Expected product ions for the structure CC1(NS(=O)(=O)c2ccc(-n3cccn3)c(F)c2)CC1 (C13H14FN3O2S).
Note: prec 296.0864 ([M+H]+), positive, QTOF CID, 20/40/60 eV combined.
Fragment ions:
+++ (over 30%): 162.0597 296.0875 | ++ (5 to 30%): 108.0376 115.0422 135.0484 142.0531 161.0514 | + (up to 5%): 136.0470
